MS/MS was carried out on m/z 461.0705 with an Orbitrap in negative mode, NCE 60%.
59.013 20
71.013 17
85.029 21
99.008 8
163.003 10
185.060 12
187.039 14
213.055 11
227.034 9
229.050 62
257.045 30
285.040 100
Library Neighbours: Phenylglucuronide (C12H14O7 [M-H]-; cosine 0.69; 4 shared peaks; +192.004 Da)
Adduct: [M-H]-
Candidate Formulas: C10H19F5N6O5S2 (-0.2 ppm), C11H24F2N2O11S2 (-2.6 ppm), C21H18O12 (-4.4 ppm), C17H14F4N4O7 (-4.5 ppm); 212 CHNOPSFCl formulas within 5 ppm
Formula: C21H18O12
Np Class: Shikimates and Phenylpropanoids > Flavonoids > Flavonols
Name: Kaempferol 3-O-glucuronide
Smiles: O=C(O)C1OC(Oc2c(-c3ccc(O)cc3)oc3cc(O)cc(O)c3c2=O)C(O)C(O)C1O
Reported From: Centella asiatica, Phaseolus vulgaris, Foeniculum vulgare, Centella erecta and others
